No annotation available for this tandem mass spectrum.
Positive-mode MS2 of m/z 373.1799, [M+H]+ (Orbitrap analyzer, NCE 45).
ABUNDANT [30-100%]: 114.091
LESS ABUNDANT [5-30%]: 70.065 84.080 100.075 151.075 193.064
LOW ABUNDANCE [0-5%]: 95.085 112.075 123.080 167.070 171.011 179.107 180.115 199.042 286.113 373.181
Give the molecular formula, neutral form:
C17H28N2O5S
Structural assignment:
CCOc1cc(S(=O)(=O)NCCN2CCOCC2)c(OCC)cc1C
